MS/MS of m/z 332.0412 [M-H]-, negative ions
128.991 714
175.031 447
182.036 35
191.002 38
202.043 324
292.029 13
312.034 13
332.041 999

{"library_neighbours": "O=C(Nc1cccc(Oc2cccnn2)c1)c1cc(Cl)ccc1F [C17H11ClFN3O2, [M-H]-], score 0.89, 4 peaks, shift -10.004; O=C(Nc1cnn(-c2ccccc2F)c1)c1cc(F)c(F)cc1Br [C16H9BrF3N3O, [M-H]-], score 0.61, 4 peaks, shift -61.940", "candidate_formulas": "C16H10ClF2N3O (+1.3 ppm), C11H15F4NO2S2 (+1.3 ppm), C9H20NO6PS2 (+4.5 ppm), C9H7ClF3N9 (+5.9 ppm); 84 CHNOPSFCl formulas within 10 ppm", "formula": "C16H10ClF2N3O", "fragments": "182.036 C10H4N3O-, 128.991 C6H3ClF-", "smiles": "O=C(Nc1cnn(-c2ccccc2F)c1)c1cc(Cl)ccc1F", "instrument": "Bruker timsTOF Pro 2", "collision_energy": "20 eV", "ccs": "176.5"}
